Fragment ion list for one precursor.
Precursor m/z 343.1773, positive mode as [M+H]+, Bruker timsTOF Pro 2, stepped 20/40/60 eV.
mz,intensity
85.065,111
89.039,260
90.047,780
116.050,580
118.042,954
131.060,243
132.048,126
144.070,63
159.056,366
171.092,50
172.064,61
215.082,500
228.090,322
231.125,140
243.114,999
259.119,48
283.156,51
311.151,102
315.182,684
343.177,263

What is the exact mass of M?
342.1692
The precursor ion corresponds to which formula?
C18H23N4O3+
Product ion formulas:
315.182 C17H23N4O2+, 243.114 C14H15N2O2+, 228.090 C13H12N2O2+, 215.082 C12H11N2O2+, 159.056 C9H7N2O+, 116.050 C8H6N+, 90.047 C7H6+, 89.039 C7H5+
Looking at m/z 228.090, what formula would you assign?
C13H12N2O2+
What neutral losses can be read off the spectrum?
CO (carbon monoxide) to 315.182
Elemental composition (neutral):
C18H22N4O3
Hydrogen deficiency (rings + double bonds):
10
Structural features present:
lactam, methoxy, tertiary amine, benzene ring, piperazine
Suggested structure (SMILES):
COC1(c2noc(-c3ccc(CN4CCNC(=O)C4)cc3)n2)CCC1
